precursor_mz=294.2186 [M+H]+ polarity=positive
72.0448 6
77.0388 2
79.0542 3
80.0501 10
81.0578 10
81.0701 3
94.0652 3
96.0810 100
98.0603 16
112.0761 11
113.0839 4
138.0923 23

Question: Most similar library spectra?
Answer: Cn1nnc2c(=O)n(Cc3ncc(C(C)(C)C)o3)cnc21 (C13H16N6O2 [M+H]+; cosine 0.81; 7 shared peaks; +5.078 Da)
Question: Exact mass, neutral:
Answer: 293.2103
Question: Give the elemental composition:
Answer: C16H27N3O2
Question: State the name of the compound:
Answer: N-{2-[cyclopropyl(ethyl)amino]ethyl}-2-(3,5-dimethyl-1,2-oxazol-4-yl)-2-methylpropanamide
Question: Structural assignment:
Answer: CCN(CCNC(=O)C(C)(C)c1c(C)noc1C)C1CC1
Question: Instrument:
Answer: Bruker timsTOF Pro 2
Question: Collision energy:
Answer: 60 eV
Question: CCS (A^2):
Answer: 172.7
